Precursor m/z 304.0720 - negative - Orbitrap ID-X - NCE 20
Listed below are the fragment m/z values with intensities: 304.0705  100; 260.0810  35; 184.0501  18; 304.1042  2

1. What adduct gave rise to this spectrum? [M-H]-
2. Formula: C17H11N3O3
3. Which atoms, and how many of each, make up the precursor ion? C17H10N3O3-
4. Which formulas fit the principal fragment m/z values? 260.0810 C16H10N3O-, 184.0501 C10H6N3O-
5. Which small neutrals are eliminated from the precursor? CO2 (carbon dioxide) to 260.0810
6. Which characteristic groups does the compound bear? carboxylic acid, aniline nitrogen, benzene ring, furan, pyrimidine
7. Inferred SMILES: O=C(O)c1cccc(Nc2ncnc3c2oc2ccccc23)c1
